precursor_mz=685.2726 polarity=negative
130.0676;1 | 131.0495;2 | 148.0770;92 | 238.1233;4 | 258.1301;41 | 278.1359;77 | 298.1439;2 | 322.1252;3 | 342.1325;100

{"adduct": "[2M-H]-", "formula": "C17H20F3NO3", "precursor_ion": "C34H39F6N2O6-", "rdbe": "7", "smiles": "O=C(CCc1ccc(C(=O)O)cc1)NC1CCCC(C(F)(F)F)C1", "name": "4-(2-{[3-(trifluoromethyl)cyclohexyl]carbamoyl}ethyl)benzoic acid", "instrument": "Bruker timsTOF Pro 2", "collision_energy": "60 eV", "ccs": "251.0"}
